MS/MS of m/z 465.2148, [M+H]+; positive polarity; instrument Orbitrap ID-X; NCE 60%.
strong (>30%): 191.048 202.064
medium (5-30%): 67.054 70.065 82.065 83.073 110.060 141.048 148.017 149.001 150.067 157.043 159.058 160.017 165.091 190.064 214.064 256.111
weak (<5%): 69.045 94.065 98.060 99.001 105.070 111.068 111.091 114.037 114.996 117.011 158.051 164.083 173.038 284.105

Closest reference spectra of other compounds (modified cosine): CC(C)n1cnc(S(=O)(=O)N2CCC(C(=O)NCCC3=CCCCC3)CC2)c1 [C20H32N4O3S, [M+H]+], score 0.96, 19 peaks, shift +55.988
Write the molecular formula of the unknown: C22H32N4O5S
Which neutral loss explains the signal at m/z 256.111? C11H15NO3
Double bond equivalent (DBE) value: 9
Resolved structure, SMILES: C(CNC(=O)C1CCN(S(=O)(=O)c2cn(C(C)C)cn2)CC1)c1ccc(OC)c(OC)c1
State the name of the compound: N-[2-(3,4-DIMETHOXYPHENYL)ETHYL]-1-{[1-(PROPAN-2-YL)-1H-IMIDAZOL-4-YL]SULFONYL}PIPERIDINE-4-CARBOXAMIDE
